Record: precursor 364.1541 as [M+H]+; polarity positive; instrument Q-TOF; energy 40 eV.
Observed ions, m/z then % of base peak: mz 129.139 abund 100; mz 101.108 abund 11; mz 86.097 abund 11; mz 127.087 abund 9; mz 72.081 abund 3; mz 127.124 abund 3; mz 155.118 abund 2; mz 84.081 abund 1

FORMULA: C17H22ClN5O2
SMILES: CCN1CCCN(C(=O)NCc2nc(-c3cccc(Cl)c3)no2)CC1
